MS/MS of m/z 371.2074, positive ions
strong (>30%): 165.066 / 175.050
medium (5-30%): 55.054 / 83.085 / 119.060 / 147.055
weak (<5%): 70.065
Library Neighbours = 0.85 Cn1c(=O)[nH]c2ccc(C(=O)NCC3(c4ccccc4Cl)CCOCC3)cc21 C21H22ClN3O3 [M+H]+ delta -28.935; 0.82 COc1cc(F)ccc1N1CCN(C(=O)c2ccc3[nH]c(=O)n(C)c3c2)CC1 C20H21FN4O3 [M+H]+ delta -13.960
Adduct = [M+H]+
Formula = C20H26N4O3
Fragments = 175.050 C9H7N2O2+; 165.066 C8H9N2O2+; 147.055 C8H7N2O+; 119.060 C7H7N2+; 83.085 C6H11+; 70.065 C4H8N+; 55.054 C4H7+
Diagnostic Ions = 70.065 = pyrrolinium (proline/pyrrolidine immonium)
Smiles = Cn1c(=O)[nH]c2ccc(C(=O)NC3CCN(C(=O)C4CCCCC4)C3)cc21
Instrument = Orbitrap ID-X
Collision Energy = NCE 60
